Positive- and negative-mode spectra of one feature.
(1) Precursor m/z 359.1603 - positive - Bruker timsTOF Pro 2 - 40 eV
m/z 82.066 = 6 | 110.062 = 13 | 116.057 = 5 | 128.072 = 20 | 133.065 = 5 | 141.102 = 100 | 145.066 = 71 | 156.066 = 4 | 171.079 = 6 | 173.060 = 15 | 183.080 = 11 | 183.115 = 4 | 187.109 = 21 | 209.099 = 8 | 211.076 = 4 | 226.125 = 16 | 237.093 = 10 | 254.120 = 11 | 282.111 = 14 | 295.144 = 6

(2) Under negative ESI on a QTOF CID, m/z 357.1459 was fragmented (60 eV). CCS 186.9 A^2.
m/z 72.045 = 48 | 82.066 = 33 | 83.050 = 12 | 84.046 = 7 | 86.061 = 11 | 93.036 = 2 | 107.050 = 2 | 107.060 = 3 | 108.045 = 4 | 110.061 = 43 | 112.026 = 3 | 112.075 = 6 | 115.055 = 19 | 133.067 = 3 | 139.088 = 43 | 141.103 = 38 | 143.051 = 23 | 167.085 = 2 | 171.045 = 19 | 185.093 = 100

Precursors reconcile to 358.1530 from 359.1603 as [M+H]+, 358.1532 from 357.1459 as [M-H]-.
{"formula": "C19H22N2O5", "fragments": "from the [M+H]+ precursor, 226.125 C15H16NO+, 187.109 C8H15N2O3+, 145.066 C10H9O+, 141.102 C7H13N2O+, 128.072 C6H10NO2+", "smiles": "CNC(=O)C1CCC(C(=O)O)N(C(=O)Cc2coc3ccc(C)cc23)C1"}
